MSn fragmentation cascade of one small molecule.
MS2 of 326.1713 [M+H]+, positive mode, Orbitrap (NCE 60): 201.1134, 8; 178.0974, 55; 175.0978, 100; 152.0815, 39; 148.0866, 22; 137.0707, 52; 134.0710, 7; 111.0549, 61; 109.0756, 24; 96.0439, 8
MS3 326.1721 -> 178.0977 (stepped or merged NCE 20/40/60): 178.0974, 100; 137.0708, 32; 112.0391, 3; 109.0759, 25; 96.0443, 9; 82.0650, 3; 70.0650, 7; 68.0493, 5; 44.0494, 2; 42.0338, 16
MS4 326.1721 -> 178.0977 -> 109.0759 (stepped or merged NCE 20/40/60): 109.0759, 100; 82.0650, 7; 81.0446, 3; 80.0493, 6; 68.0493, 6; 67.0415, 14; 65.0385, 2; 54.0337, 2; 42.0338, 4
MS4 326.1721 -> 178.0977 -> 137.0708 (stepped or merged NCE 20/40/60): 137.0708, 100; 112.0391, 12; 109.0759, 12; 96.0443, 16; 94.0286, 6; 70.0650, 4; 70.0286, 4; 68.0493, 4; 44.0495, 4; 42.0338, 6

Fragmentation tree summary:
C16H20N7O+ -(C7H8N4)-> C9H12N3O+ -(C2H3N)-> C7H9N2O+
1. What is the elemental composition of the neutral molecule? C16H19N7O
2. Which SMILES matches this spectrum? COc1cc(N2CCN(c3ncnc4cc(C)[nH]c34)CC2)ncn1
